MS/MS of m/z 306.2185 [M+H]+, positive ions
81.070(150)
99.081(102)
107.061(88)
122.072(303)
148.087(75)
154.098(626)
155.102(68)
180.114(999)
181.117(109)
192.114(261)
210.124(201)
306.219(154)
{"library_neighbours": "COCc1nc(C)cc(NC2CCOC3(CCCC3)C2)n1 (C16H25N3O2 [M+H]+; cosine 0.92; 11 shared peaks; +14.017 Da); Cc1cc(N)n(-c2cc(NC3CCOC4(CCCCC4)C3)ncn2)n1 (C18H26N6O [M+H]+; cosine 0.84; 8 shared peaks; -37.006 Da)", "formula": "C17H27N3O2", "smiles": "COCc1nc(C)cc(NC2CCOC3(CCCCC3)C2)n1", "instrument": "Bruker timsTOF Pro 2", "collision_energy": "40 eV", "ccs": "182.9"}
